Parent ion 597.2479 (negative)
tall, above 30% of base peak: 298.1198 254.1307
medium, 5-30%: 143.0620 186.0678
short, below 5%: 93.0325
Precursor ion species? [2M-H]-
Neutral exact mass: 299.1270
Identify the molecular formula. C16H17N3O3
Please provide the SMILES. O=C(O)C1CCCN(C(=O)c2cncn2-c2ccccc2)C1
Instrument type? Bruker timsTOF Pro 2
Collision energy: stepped 20/40/60 eV
CCS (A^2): 233.5
